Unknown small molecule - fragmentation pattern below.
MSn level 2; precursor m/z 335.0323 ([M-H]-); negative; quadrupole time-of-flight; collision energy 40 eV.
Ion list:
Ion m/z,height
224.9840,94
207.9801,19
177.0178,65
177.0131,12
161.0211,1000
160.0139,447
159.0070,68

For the [M-H]- case the neutral comes to 335.0323 + 1.0073 = 336.0396 Da.
formula_candidates=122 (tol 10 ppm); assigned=C12H11F3N2O4S; error=+1.2 ppm; rdbe=7
Assigned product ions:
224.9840 C7H4F3O3S-, loss of C5H6N2O
160.0139 C7H3F3O-, loss of C5H7N2O3S
159.0070 C7H2F3O-, loss of C5H8N2O3S
Cleavage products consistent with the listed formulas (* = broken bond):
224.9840 *S(=O)(=O)c1cc(O)cc(C(F)(F)F)c1
160.0139 *c1cc(O)cc(C(F)(F)F)c1
159.0070 *c1cc(O)cc(C(F)(F)F)c1
The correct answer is N-(3,5-dimethyl-1,2-oxazol-4-yl)-3-hydroxy-5-(trifluoromethyl)benzene-1-sulfonamide, C12H11F3N2O4S, SMILES Cc1noc(C)c1NS(=O)(=O)c1cc(O)cc(C(F)(F)F)c1.
